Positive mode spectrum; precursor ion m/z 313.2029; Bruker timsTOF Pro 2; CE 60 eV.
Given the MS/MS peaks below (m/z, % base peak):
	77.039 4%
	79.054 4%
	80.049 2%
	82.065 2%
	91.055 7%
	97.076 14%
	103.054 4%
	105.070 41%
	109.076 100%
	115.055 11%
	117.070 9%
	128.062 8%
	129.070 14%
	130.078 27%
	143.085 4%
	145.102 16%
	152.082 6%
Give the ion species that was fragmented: [M+H]+
Molecular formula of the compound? C18H24N4O
Structure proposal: Cc1ccc2c(c1)C(NC(=O)NCc1cnn(C)c1C)C(C)C2
